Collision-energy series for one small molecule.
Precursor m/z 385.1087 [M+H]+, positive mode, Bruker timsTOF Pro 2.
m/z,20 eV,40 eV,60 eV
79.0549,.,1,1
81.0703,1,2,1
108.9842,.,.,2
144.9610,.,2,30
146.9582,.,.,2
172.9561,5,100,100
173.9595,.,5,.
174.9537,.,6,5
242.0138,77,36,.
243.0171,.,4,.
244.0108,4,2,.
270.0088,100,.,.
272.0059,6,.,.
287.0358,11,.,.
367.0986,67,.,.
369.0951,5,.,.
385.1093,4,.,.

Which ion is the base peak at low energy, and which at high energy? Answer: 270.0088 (C12H10Cl2NO2+) and 172.9561 (C7H3Cl2O+), respectively.
Can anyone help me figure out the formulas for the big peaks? 367.0986 C18H21Cl2N2O2+, 287.0358 C12H13Cl2N2O2+, 270.0088 C12H10Cl2NO2+, 242.0138 C11H10Cl2NO+, 172.9561 C7H3Cl2O+, 144.9610 C6H3Cl2+
Which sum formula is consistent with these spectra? C18H22Cl2N2O3
Predicted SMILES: C(=O)(c1cc(Cl)cc(Cl)c1)N1CCCC1C(=O)NCCC1(O)CCC1
